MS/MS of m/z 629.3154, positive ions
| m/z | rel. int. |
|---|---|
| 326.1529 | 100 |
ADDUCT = [2M+Na]+
FORMULA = C18H22FNO2
FRAGMENTS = 326.1529 C18H22FNNaO2+
INSTRUMENT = Bruker timsTOF Pro 2
COLLISION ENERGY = 20 eV
CCS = 264.2
